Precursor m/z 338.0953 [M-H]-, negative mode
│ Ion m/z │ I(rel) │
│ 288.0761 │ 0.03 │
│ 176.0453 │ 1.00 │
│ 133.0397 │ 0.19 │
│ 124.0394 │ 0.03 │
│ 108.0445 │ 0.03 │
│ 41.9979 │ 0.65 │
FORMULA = C18H17N3O2S
SMILES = Cc1ccc(-c2nc(NC(=O)c3ccc(=O)n(C)c3)sc2C)cc1
INSTRUMENT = Orbitrap ID-X
COLLISION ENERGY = NCE 60%
